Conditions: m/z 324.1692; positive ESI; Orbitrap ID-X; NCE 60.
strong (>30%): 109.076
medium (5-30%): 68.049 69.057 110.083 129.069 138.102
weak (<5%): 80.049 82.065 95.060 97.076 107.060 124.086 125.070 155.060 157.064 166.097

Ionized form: [M+H]+
Assigned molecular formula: C19H21N3O2
Give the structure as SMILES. Cc1nn(C)cc1CN(C)C(=O)COc1ccc2ccccc2c1
